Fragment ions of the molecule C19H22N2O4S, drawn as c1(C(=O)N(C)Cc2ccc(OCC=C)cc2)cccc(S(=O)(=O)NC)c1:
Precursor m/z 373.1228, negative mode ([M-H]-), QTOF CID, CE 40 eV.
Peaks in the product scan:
198.0233 (100) C8H8NO3S-
134.0613 (92) C8H8NO-
169.0206 (29) C7H7NO2S-
93.9971 (17) CH4NO2S-
170.0287 (12) C7H8NO2S-
317.0597 (10) C15H13N2O4S-
227.0495 (6) C9H11N2O3S-
133.0528 (5)
118.0302 (4)
304.0654 (2) C15H14NO4S-
163.0868 (2)
CCS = 188.3
